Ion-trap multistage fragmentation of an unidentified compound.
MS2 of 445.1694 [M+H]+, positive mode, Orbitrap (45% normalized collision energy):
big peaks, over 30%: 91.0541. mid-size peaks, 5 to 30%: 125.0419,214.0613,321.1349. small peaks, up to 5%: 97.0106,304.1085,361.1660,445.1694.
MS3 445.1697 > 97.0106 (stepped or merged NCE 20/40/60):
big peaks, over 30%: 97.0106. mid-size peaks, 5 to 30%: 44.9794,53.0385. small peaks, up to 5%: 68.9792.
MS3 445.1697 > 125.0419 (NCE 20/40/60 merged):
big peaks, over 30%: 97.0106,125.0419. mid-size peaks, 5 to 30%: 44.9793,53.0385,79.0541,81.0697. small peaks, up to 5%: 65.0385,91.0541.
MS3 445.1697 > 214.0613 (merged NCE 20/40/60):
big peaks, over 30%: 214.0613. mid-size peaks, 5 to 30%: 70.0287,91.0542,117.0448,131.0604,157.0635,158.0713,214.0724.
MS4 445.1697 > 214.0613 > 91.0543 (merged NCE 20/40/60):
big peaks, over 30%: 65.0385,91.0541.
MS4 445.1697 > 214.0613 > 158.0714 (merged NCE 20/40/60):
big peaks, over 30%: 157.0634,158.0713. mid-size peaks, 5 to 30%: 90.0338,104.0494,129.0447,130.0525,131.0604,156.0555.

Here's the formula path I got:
C25H25N4O2S+ -(C20H20N4O2)-> C5H5S+
C25H25N4O2S+ -(C18H16N4O2)-> C7H9S+
C25H25N4O2S+ -(C14H17NS)-> C11H8N3O2+ -(C4HN3O2)-> C7H7+
C25H25N4O2S+ -(C14H17NS)-> C11H8N3O2+ -(C2O2)-> C9H8N3+
Anyone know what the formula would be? C25H24N4O2S. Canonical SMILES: CCC(NC(=O)c1ccc2c(c1)nc1n2CCN(Cc2ccccc2)C1=O)c1cccs1.
